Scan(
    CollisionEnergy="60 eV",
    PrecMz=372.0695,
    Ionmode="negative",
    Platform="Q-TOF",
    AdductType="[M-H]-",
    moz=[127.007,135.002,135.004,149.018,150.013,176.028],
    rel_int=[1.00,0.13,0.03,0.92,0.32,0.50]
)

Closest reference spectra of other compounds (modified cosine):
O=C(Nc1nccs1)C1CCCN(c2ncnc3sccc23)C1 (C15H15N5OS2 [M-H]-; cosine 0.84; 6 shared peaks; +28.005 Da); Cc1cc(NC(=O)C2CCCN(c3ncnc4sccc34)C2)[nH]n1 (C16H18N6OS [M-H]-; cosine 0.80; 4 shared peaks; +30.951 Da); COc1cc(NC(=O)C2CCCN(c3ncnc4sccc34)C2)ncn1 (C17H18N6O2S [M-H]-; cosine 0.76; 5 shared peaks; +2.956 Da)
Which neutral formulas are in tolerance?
C17H16ClN5OS (+1.0 ppm), C13H15F4NO7 (-4.5 ppm), C20H14F3NOS (+5.2 ppm), C18H17ClN3O2P (+5.6 ppm); 141 CHNOPSFCl formulas within 10 ppm
Which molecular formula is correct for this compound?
C17H16ClN5OS
Identify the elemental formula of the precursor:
C17H15ClN5OS-
Top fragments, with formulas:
176.028 C8H6N3S-; 149.018 C7H5N2S-; 127.007 C5H4ClN2-
Q: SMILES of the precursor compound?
O=C(Nc1ccc(Cl)cn1)C1CCCN(c2ncnc3sccc23)C1
